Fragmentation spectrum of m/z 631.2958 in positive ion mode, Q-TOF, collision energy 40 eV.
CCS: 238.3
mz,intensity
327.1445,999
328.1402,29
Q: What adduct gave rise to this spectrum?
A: [2M+Na]+
Q: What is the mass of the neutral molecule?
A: 304.1535
Q: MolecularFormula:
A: C15H20N4O3
